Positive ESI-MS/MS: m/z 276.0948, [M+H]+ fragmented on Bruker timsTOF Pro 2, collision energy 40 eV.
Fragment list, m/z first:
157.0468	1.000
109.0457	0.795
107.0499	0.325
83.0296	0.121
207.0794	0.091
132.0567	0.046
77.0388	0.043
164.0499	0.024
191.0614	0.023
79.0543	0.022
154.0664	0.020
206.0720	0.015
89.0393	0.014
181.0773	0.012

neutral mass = 275.0870
precursor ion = C14H12F2N3O+
fragments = 207.0794 C13H9N3+; 157.0468 C8H7F2O+; 107.0499 C7H7O+; 77.0388 C6H5+
diagnostic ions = 77.0388 = phenyl
formula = C14H11F2N3O
rdbe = 10
groups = aniline nitrogen; nitrile; benzene ring; pyridine
smiles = N#Cc1ccnc(NCc2cccc(OC(F)F)c2)c1
